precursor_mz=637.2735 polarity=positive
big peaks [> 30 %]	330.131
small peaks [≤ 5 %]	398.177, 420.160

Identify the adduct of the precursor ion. [2M+Na]+. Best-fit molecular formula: C16H21NO5. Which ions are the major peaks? 330.131 C16H21NNaO5+. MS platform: Bruker timsTOF Pro 2. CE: 20/40/60 eV combined. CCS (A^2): 257.5.
